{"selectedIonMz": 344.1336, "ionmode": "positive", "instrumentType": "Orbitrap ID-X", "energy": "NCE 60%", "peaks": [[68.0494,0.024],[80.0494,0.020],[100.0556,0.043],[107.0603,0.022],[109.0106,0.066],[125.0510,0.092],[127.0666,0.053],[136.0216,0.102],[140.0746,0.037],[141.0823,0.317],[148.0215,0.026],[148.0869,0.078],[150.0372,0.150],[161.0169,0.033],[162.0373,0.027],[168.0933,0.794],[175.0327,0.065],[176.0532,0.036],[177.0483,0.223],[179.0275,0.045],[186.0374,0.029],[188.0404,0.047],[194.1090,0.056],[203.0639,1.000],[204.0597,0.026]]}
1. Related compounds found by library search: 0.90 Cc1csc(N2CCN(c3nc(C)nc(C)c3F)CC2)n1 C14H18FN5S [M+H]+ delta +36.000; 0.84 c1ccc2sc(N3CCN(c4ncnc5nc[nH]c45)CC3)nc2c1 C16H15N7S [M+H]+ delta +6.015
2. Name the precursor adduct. [M+H]+
3. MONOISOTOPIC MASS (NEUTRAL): 343.1267
4. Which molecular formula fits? C17H18FN5S
5. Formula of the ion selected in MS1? C17H19FN5S+
6. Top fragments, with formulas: 203.0639 C11H11N2S+; 177.0483 C9H9N2S+; 168.0933 C8H11FN3+; 136.0216 C7H6NS+; 125.0510 C6H6FN2+
7. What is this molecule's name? 2-[4-(5-fluoro-2,6-dimethylpyrimidin-4-yl)piperazin-1-yl]-1,3-benzothiazole
8. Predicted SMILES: Cc1nc(C)c(F)c(N2CCN(c3nc4ccccc4s3)CC2)n1
